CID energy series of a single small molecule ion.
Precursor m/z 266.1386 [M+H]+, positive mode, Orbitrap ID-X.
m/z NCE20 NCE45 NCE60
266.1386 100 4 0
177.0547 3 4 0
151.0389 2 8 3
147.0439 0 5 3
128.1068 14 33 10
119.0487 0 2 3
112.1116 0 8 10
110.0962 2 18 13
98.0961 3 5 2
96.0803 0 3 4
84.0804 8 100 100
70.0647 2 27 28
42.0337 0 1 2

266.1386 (C14H20NO4+) rules the low-energy spectrum, and 84.0804 (C5H10N+) rules the high-energy one.
FRAGMENTS	128.1068 C7H14NO+; 110.0962 C7H12N+; 84.0804 C5H10N+; 70.0647 C4H8N+
FORMULA	C14H19NO4
SMILES	c1cc(OCC(O)CN2CCCC2)cc2c1OCO2
